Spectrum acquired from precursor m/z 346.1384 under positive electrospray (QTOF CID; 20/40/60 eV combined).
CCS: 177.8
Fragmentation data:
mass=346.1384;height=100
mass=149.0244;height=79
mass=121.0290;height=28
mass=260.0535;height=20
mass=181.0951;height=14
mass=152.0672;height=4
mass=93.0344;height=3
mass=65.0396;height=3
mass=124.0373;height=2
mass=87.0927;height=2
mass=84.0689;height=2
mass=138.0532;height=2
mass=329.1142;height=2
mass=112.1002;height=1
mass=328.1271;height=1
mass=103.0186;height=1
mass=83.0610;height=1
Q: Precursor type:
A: [M+H]+
Q: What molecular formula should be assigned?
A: C15H18F3N3O3
Q: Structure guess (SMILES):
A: O=C(O)c1cccc(C(=O)NCC(N2CCNCC2)C(F)(F)F)c1
